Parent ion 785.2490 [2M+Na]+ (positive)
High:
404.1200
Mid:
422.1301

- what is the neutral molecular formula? C18H18F3N3O3
- MS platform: Bruker timsTOF Pro 2
- Collision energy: 40 eV
- Collision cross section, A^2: 272.1
